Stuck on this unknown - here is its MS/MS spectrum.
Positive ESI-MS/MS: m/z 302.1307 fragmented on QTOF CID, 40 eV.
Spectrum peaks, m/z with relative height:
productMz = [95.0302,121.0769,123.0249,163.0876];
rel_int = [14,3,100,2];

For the [M+H]+ case the neutral comes to 302.1307 - 1.0073 = 301.1234 Da.
Of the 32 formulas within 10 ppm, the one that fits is C16H16FN3O2 (+2.6 ppm, RDBE 10).
Main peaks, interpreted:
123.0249 C7H4FO+, loss of C9H13N3O
95.0302 C6H4F+, loss of C10H13N3O2
Substructures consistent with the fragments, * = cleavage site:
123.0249 *C(=O)c1ccccc1F
95.0302 *c1ccccc1F
So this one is rac-(1R,5R)-2-(2-fluorobenzoyl)-1-(5-methyl-1,3,4-oxadiazol-2-yl)-2-azabicyclo[3.2.0]heptane, C16H16FN3O2, with SMILES Cc1nnc(C23CCC2CCN3C(=O)c2ccccc2F)o1.
